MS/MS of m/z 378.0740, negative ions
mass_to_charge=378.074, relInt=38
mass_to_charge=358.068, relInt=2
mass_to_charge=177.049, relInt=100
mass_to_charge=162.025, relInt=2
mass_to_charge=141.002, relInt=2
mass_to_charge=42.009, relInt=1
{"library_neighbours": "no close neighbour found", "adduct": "[M-H]-", "formula": "C17H18FN3O2S2", "precursor_ion": "C17H17FN3O2S2-", "fragments": "177.049 C9H9N2S-", "smiles": "Cc1nn(CCNS(=O)(=O)c2ccccc2F)c(C)c1-c1cccs1", "instrument": "Orbitrap ID-X", "collision_energy": "stepped or merged NCE 20/45/60"}
